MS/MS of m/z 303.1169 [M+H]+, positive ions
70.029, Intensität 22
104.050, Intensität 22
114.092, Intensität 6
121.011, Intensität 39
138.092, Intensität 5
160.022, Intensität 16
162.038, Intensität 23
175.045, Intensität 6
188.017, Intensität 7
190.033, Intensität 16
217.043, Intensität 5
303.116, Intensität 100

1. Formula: C16H18N2O2S
2. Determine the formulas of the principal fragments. 190.033 C10H8NOS+, 188.017 C10H6NOS+, 162.038 C9H8NS+, 160.022 C9H6NS+, 70.029 C3H4NO+
3. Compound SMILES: CCC1CN(C(=O)c2cnc(-c3ccccc3)s2)CCO1
4. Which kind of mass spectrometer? Bruker timsTOF Pro 2
5. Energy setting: 40 eV
6. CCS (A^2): 175.1
